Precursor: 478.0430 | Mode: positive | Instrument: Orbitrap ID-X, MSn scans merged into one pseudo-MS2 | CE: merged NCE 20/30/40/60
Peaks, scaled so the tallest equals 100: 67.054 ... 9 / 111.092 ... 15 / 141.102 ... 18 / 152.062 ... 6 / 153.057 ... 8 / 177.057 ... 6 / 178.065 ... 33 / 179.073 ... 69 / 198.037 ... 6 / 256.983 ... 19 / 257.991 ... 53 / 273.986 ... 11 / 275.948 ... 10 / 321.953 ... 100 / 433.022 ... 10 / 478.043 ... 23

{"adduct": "[M+H]+", "formula": "C20H20BrN3O4S", "precursor_ion": "C20H21BrN3O4S+", "fragments": "433.022 C19H18BrN2O3S+, 321.953 C13H9BrNO2S+, 275.948 C12H7BrNS+, 273.986 C13H9BrNO+, 257.991 C13H9BrN+, 141.102 C7H13N2O+, 111.092 C6H11N2+, 67.054 C5H7+", "class": "Organoheterocyclic compounds / Benzothiazines", "smiles": "NC(=O)C1CCN(C(=O)CN2c3ccc(Br)cc3-c3ccccc3S2(=O)=O)CC1", "name": "1-[(9-BROMO-5,5-DIOXIDO-6H-DIBENZO[C,E][1,2]THIAZIN-6-YL)ACETYL]-4-PIPERIDINECARBOXAMIDE"}
